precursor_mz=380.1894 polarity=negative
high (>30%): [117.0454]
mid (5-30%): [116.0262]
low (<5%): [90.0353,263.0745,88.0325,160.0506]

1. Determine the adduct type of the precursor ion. [M-H]-
2. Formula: C21H24FN5O
3. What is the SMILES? CC(NC(=O)c1n[nH]c2ccccc12)c1cc(F)ccc1N1CCN(C)CC1
4. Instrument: Bruker timsTOF Pro 2
5. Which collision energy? 60 eV
6. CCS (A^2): 194.4
